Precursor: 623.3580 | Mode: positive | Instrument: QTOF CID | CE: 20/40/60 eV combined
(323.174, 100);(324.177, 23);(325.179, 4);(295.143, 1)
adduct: [2M+Na]+
formula: C18H24N2O2
rdbe: 8
groups: amide; benzene ring
smiles: NC(=O)C1CCCC(NC(=O)c2ccc(C3CCC3)cc2)C1
